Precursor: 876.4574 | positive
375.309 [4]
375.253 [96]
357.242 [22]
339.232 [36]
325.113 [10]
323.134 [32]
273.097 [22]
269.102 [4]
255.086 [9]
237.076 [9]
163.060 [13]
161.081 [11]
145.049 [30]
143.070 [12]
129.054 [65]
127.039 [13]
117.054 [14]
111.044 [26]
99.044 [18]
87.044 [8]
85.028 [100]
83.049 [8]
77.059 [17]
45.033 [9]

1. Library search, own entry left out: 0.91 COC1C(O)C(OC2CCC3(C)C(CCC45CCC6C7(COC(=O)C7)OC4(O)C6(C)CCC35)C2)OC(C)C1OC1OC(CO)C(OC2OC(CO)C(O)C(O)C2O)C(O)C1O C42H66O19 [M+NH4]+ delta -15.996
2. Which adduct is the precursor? [M+NH4]+
3. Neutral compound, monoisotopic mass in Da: 858.4249
4. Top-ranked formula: C42H66O18
5. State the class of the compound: Steroids and steroid derivatives / Steroid lactones
6. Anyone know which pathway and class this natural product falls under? Terpenoids > Steroids > Cardenolides
7. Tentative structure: COC1C(O)C(OC2CCC3(C)C(CCC4C3CCC3(C)C(C5=CC(=O)OC5)CCC43O)C2)OC(C)C1OC1OC(COC2OC(CO)C(O)C(O)C2O)C(O)C(O)C1O
8. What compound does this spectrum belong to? Thevetin B
9. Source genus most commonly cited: Thevetia
10. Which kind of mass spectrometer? Orbitrap ID-X
11. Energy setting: NCE 20
